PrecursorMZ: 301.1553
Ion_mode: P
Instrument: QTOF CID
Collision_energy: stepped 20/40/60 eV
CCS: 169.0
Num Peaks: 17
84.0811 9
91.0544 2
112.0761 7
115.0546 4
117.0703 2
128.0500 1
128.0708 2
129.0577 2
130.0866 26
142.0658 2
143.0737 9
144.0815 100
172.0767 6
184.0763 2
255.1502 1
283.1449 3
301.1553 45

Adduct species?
[M+H]+
What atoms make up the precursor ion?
C17H21N2O3+
What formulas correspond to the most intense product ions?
283.1449 C17H19N2O2+, 172.0767 C11H10NO+, 144.0815 C10H10N+, 143.0737 C10H9N+, 130.0866 C6H12NO2+, 115.0546 C9H7+, 112.0761 C6H10NO+, 84.0811 C5H10N+
Which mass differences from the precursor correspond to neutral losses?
H2O (water) to 283.1449
Which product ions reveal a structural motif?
84.0811 = tetrahydropyridinium (piperidine type)
Give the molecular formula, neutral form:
C17H20N2O3
Proposed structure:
Cc1cccc2[nH]cc(CC(=O)N3CCCC(C(=O)O)C3)c12
